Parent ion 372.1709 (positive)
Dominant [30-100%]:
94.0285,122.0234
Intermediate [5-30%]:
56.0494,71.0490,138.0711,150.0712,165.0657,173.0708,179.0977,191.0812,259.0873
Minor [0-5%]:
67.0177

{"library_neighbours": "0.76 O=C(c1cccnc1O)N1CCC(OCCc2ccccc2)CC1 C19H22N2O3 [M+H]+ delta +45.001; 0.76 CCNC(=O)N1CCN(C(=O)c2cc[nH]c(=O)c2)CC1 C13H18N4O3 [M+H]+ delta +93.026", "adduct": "[M+H]+", "formula": "C20H22FN3O3", "smiles": "O=C(c1ccnc(OC2CCOC2)c1)N1CCN(c2ccc(F)cc2)CC1", "instrument": "Orbitrap ID-X", "collision_energy": "NCE 60%"}
